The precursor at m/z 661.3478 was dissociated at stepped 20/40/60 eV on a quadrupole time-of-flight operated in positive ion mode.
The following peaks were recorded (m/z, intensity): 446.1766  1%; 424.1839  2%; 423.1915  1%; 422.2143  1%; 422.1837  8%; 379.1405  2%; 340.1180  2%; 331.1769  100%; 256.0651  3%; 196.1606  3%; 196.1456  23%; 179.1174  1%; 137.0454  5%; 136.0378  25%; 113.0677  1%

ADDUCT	[2M+H]+
NEUTRAL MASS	330.1692
FORMULA	C17H22N4O3
GROUPS	amide, pyridine, pyrazole
SMILES	CCn1cc(OC2CCCC2NC(=O)c2ccc(O)nc2C)cn1
